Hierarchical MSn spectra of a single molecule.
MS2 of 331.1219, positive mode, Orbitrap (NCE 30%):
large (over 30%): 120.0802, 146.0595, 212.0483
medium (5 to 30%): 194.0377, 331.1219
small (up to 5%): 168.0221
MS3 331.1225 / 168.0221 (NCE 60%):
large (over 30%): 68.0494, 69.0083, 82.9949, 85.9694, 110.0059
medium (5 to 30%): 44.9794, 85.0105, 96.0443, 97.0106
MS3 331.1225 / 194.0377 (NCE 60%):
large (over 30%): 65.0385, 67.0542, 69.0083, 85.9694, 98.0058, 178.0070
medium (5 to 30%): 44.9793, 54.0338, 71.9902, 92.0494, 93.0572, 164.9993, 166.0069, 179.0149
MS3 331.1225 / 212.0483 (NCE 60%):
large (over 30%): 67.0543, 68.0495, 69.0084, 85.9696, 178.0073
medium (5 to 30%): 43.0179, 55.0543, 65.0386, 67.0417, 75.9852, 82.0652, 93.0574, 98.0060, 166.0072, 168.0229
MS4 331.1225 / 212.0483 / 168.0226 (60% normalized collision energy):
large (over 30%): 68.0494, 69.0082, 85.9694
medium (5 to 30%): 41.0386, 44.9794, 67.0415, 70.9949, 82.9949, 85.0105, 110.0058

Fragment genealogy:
C16H19N4O2S+, minus C10H13NO gives C6H6N3OS+
C16H19N4O2S+, minus C8H11NO gives C8H8N3OS+
C16H19N4O2S+, minus C8H9N gives C8H10N3O2S+, minus C2H4O gives C6H6N3OS+
Q: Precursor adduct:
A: [M+H]+
Q: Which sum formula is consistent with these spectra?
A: C16H18N4O2S
Q: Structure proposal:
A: O=C(Nc1nnc(C2CCOCC2)s1)N1Cc2ccccc2C1
